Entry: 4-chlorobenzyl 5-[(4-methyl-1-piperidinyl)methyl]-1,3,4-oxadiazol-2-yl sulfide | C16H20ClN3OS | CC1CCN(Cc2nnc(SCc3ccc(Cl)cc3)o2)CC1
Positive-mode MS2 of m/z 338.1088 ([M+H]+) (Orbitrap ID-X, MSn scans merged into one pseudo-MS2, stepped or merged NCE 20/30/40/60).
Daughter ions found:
strong (>30%): 70.0650 [C4H8N+] 112.1118 [C7H14N+]
medium (5-30%): 41.0386 [C3H5+] 42.0339 [C2H4N+] 44.0495 [C2H6N+] 55.0542 [C4H7+] 69.0697 [C5H9+]
weak (<5%): 338.1090 [C16H21ClN3OS+]
